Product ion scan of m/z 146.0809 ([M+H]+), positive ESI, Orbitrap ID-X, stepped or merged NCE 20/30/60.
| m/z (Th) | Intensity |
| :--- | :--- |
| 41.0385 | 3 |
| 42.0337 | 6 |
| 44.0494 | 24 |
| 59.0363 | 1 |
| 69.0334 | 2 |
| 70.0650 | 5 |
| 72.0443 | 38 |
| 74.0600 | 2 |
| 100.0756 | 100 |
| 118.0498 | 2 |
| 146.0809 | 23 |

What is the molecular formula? C6H11NO3
Functional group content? carboxylic acid, secondary amine
What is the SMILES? CNC1(C(=O)O)CCOC1
